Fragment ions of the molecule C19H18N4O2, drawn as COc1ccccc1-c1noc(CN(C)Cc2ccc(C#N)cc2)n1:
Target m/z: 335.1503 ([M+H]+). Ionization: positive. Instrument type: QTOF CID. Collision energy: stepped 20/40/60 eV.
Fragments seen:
89.039; 10 C7H5+
116.049; 100 C8H6N+
159.093; 73 C10H11N2+
169.054; 3
171.046; 2
284.124; 2
